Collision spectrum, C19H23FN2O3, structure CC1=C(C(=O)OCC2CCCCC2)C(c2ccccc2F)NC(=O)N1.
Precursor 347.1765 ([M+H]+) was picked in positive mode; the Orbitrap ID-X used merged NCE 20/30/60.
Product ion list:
m/z,Intensity
55.054,16
121.045,12
124.056,6
142.065,7
147.060,5
149.040,46
162.071,25
170.060,19
190.066,47
208.077,57
304.171,22
347.176,100
